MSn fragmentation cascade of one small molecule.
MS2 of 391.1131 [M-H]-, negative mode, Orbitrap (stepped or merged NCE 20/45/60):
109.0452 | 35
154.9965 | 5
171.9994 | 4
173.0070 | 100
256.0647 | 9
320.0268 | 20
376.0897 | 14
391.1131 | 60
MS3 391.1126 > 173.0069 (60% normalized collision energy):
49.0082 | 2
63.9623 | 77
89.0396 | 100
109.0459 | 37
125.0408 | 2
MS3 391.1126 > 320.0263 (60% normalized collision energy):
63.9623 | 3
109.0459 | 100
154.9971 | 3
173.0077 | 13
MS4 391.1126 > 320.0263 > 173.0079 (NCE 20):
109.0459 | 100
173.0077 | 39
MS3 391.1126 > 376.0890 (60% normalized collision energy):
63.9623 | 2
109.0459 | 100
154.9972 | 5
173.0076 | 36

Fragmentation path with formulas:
C19H20FN2O4S- -(CH3)-> C18H17FN2O4S-
Formula	C19H21FN2O4S
Smiles	c1c(F)ccc(S(=O)(=O)Nc2ccc3c(c2)N(C)C(=O)C(C)(C)CO3)c1C
